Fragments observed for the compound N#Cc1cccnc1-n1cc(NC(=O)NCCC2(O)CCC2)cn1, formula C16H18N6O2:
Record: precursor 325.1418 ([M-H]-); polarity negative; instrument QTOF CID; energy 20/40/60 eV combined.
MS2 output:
- DOMINANT [over 30%]: 156.044 157.052 [C8H5N4-] 184.063 [C9H6N5-]
- INTERMEDIATE [5 to 30%]: 140.072 [C7H10NO2-] 210.042 [C10H4N5O-]
- MINOR [up to 5%]: 112.041 [C5H6NO2-] 325.141 [C16H17N6O2-]
Collision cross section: 183.4
